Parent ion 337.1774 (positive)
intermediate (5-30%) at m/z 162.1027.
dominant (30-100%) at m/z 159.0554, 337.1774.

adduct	[M+H]+
formula	C18H20N6O
fragments	162.1027 C9H12N3+, 159.0554 C9H7N2O+
rdbe	12
smiles	n12ccc(C(=O)NC3CCCN(c4ncccn4)C3)cc1ncc2C
instrument	Orbitrap ID-X
collision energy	NCE 20
